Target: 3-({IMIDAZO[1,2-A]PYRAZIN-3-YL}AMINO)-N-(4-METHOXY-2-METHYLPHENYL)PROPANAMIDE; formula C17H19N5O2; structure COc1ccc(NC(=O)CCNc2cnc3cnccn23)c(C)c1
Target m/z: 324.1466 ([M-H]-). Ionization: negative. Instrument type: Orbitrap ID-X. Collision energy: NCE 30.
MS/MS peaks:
m (5-30%): 161.0828 [C8H9N4-]. s (30-100%): 41.0028 [C2HO-],121.0526,136.0760,163.0629,178.0864.
